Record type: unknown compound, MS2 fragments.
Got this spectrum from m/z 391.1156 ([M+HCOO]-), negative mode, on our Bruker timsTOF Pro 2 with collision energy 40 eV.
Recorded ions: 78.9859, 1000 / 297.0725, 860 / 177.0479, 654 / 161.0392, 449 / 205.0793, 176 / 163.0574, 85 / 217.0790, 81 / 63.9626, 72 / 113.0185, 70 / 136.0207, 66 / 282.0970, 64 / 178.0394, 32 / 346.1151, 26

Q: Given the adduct [M+HCOO]-, what is the neutral mass? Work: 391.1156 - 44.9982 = 346.1174 Da.
Formula: C15H20F2N2O3S, +3.3 ppm, RDBE 6 (one of 87 candidates at 10 ppm).
Identify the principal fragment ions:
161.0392 C5H9N2O2S-, loss of C11H12F2O3
78.9859 CH3O2S-, loss of C15H18F2N2O3
63.9626 O2S-, loss of C16H21F2N2O3
Identified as CS(=O)(=O)CCCNC(=O)NC1(c2ccc(F)cc2F)CCC1 (molecular formula C15H20F2N2O3S).
